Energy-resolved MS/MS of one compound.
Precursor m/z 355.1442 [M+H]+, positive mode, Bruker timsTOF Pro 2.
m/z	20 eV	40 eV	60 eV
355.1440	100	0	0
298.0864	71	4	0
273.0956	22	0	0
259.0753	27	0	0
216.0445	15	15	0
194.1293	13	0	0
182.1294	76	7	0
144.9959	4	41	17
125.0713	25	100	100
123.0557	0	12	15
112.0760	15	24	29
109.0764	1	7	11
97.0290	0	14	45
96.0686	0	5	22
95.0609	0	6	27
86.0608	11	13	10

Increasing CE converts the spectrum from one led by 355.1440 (C15H23N4O4S+) to one led by 125.0713 (C6H9N2O+).
1. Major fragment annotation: 298.0864 C12H16N3O4S+; 259.0753 C10H15N2O4S+; 194.1293 C10H16N3O+; 182.1294 C9H16N3O+; 144.9959 C5H5O3S+; 125.0713 C6H9N2O+; 123.0557 C6H7N2O+; 112.0760 C6H10NO+
2. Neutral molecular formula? C15H22N4O4S
3. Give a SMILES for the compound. Cc1ccc(S(=O)(=O)NCC2OCCN(C)C2c2ccnn2C)o1
4. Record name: 5-methyl-N-{[(2S,3S)-4-methyl-3-(1-methyl-1H-pyrazol-5-yl)morpholin-2-yl]methyl}furan-2-sulfonamide
